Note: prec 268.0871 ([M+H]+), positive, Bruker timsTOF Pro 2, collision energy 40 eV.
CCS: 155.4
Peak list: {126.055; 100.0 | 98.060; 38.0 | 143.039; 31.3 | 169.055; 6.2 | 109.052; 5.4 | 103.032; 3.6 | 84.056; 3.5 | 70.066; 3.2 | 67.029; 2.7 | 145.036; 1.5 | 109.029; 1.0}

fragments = 143.039 C4H7N4S+; 126.055 C6H8NO2+; 98.060 C5H8NO+
formula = C10H13N5O2S
groups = imide, thioether, pyrimidine
smiles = Nc1cc(N)nc(SCCN2C(=O)CCC2=O)n1
